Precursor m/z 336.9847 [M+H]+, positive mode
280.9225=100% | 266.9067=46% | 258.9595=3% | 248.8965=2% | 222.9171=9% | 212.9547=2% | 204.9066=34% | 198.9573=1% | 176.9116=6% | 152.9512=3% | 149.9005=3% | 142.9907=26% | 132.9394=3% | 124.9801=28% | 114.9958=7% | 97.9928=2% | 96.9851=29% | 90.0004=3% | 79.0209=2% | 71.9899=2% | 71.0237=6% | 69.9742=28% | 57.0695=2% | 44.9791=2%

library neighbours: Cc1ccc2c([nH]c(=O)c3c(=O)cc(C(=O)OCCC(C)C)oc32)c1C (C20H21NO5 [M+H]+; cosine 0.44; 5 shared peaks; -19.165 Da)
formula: C10H13BrN2O4S
smiles: COC(=O)c1nc(NC(=O)OC(C)(C)C)sc1Br
instrument: Orbitrap ID-X
collision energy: merged NCE 15/20/60
